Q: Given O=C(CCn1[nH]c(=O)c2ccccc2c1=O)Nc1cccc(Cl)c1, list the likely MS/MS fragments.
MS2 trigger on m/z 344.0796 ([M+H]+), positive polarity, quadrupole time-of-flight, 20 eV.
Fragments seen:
# SMALL PEAKS (up to 5%)
182.0370 [C9H9ClNO+]
# MID-SIZE PEAKS (5 to 30%)
175.0506 [C9H7N2O2+] 163.0504 [C8H7N2O2+]
# BIG PEAKS (over 30%)
217.0612 [C11H9N2O3+]
Collision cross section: 180.7
